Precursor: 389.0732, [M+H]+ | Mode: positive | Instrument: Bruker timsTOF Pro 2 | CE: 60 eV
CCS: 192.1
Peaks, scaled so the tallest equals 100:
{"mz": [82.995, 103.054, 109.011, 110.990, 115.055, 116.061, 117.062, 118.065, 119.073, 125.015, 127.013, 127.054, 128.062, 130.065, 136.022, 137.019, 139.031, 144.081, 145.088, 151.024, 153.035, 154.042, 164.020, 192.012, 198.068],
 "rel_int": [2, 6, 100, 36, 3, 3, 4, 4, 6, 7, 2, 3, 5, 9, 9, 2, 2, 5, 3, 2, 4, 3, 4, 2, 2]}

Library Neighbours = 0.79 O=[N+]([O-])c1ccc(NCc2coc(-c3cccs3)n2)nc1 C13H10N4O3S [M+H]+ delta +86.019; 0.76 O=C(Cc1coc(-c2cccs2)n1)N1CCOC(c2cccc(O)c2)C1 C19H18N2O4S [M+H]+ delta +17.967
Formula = C19H17ClN2O3S
Precursor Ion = C19H18ClN2O3S+
Fragments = 136.022 C7H6NS+; 130.065 C9H8N+; 125.015 C7H6Cl+; 119.073 C8H9N+; 103.054 C8H7+
Smiles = O=C(Cc1coc(-c2cccs2)n1)N1CCOC(c2cccc(Cl)c2)C1
